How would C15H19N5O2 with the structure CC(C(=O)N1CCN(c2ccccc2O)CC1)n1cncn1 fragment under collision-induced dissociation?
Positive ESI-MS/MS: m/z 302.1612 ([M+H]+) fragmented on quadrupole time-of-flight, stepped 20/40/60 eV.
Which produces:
mz | intensity
:-: | :-:
120.0453 | 193
122.0609 | 195
148.0764 | 118
176.0951 | 317
177.1027 | 515
205.1340 | 116
233.1291 | 376
302.1613 | 999
